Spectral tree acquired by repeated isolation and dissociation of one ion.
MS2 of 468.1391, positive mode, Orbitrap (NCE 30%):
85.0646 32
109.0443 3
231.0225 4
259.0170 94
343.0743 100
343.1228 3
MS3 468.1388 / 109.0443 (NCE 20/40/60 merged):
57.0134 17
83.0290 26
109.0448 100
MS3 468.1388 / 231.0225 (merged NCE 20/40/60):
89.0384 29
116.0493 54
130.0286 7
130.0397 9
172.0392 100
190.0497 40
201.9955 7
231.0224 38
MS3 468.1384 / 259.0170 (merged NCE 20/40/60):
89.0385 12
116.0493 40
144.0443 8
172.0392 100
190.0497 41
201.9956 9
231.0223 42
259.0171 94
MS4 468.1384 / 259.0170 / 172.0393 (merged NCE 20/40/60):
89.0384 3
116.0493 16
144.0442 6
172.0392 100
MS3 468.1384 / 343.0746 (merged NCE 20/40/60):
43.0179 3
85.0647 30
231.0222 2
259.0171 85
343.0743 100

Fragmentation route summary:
C24H23FN3O4S+, minus C17H17N3O4S gives C7H6F+
C24H23FN3O4S+, minus C13H16FNO2 gives C11H7N2O2S+
C24H23FN3O4S+, minus C12H16FNO gives C12H7N2O3S+
C24H23FN3O4S+, minus C7H8FN gives C17H15N2O4S+
adduct	[M+H]+
formula	C24H22FN3O4S
smiles	O=C(CSc1nc2c(oc3ccccc32)c(=O)n1CC1CCCO1)NCc1ccc(F)cc1
